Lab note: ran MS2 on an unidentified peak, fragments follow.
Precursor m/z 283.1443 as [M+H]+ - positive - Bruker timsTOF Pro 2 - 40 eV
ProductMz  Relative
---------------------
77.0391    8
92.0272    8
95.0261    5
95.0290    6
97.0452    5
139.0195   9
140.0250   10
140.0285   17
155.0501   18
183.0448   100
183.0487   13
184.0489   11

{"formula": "C14H19FN2O3", "name": "1-(2-fluoro-4,5-dimethoxybenzoyl)piperidin-4-amine", "smiles": "COc1cc(F)c(C(=O)N2CCC(N)CC2)cc1OC"}
